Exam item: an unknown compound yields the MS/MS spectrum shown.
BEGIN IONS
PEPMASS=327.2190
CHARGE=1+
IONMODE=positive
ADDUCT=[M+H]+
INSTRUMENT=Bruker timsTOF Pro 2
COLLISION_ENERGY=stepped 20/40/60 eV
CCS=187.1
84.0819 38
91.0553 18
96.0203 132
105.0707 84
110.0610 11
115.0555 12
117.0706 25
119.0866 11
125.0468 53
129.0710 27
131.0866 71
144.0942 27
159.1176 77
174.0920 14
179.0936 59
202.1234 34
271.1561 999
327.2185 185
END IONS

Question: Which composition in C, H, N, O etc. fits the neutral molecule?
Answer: C19H26N4O
Question: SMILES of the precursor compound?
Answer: Cc1ccccc1C1CCN(C(=O)c2ncn(C(C)(C)C)n2)CC1
